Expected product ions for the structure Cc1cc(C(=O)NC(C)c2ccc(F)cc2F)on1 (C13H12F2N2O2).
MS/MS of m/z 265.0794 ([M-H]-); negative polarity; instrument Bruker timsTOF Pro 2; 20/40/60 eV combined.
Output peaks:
ABUNDANT (over 30%): 162.0359. LESS ABUNDANT (5 to 30%): 113.0212,204.0459. LOW ABUNDANCE (up to 5%): 182.0458.
CCS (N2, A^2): 160.9
